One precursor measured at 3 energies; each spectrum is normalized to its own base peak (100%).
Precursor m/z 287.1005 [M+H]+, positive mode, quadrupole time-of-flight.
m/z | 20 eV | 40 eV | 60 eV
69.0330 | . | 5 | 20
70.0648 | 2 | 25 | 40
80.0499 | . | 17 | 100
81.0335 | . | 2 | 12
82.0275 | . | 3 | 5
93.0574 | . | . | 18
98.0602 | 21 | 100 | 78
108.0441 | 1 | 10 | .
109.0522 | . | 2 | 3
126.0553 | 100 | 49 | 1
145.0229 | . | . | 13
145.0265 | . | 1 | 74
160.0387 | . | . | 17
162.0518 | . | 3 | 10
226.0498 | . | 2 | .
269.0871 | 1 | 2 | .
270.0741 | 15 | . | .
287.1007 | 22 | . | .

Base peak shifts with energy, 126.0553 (C6H8NO2+) first, then 80.0499 (C5H6N+) at the top of the ramp.
State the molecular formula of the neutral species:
C13H13F3N2O2
Inferred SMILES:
O=C1CC(C(=O)Nc2cccc(C(F)(F)F)c2)CCN1
